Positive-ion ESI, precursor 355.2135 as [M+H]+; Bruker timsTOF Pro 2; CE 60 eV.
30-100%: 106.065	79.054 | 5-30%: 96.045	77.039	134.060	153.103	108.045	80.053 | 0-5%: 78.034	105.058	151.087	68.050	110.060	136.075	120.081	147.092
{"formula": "C20H26N4O2", "fragments": "153.103 C8H13N2O+, 134.060 C8H8NO+, 106.065 C7H8N+, 96.045 C5H6NO+, 77.039 C6H5+", "smiles": "CN(C)Cc1cc(OC2CCN(C(=O)c3cc[nH]c3C3CC3)C2)ccn1", "name": "[(4-{[1-(2-cyclopropyl-1H-pyrrole-3-carbonyl)pyrrolidin-3-yl]oxy}pyridin-2-yl)methyl]dimethylamine"}
